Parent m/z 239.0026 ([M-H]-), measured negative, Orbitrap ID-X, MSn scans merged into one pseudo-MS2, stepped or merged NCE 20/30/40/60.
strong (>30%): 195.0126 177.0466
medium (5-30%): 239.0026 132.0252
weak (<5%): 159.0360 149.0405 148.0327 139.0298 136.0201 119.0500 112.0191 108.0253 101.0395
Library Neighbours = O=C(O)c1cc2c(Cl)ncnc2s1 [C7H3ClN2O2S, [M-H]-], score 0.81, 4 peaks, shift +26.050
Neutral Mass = 240.0102
Formula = C10H6ClFN2O2
Fragments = 195.0126 C9H5ClFN2-; 159.0360 C9H4FN2-
Groups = carboxylic acid, benzene ring, pyrazole, aryl fluoride, aryl chloride
Smiles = C(=O)(O)c1cn[nH]c1-c1ccc(F)c(Cl)c1
Name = 3-(3-chloro-4-fluorophenyl)-1H-pyrazole-4-carboxylic acid
